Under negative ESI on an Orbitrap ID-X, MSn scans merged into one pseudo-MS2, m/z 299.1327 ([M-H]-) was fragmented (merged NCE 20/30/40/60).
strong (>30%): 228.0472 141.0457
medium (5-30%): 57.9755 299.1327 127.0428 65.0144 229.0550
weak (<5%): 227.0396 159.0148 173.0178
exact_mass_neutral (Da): 300.1409
Q: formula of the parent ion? C16H19N4S-
Exercise: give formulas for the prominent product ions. 229.0550 C11H9N4S-; 228.0472 C11H8N4S-; 65.0144 C3HN2-
Peak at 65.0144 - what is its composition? C3HN2-
Assign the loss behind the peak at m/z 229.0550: C5H10
Identify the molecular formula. C16H20N4S
Rings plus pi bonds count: 9
Which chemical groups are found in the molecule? thioether, benzene ring, indole
Candidate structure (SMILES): CC(C)CCSc1nnc(-c2c[nH]c3ccccc23)n1C
